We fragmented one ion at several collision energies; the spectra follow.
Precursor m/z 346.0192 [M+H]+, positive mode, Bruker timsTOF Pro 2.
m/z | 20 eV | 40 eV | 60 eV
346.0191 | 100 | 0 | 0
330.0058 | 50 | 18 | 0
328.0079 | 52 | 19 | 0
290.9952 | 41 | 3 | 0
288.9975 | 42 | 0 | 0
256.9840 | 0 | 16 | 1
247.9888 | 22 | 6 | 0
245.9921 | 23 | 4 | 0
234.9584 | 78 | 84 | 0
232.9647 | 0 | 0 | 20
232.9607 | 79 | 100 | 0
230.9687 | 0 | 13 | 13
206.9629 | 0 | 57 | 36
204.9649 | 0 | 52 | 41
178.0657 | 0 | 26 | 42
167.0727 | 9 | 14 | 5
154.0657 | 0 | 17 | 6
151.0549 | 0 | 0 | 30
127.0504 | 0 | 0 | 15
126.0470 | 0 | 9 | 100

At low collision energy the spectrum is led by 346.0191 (C15H13BrN3O2+); at high energy, 126.0470 (C10H6+) takes over.
1. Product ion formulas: 328.0079 C15H11BrN3O+, 288.9975 C13H10BrN2O+, 204.9649 C10H6Br+, 126.0470 C10H6+
2. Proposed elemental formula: C15H12BrN3O2
3. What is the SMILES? CNC(=O)Cc1noc(-c2cc(Br)cc3ccccc23)n1
